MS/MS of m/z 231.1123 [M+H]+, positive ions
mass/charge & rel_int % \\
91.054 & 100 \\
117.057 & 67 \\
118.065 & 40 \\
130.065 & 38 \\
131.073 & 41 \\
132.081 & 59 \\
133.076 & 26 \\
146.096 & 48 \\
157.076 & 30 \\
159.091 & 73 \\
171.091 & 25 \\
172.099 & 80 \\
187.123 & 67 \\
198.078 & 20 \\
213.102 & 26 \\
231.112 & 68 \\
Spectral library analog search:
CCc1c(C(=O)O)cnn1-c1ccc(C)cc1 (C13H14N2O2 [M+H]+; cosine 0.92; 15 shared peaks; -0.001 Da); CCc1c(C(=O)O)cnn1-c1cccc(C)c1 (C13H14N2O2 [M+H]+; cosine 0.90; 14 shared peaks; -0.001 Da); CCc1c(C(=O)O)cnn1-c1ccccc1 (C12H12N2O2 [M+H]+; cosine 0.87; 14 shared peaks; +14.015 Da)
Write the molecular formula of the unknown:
C13H14N2O2
Best-matching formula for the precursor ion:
C13H15N2O2+
Functional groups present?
carboxylic acid, benzene ring, pyrazole
Which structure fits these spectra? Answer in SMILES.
CCc1c(C(=O)O)cnn1-c1ccccc1C
Which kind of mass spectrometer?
Orbitrap ID-X
Which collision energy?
NCE 45%
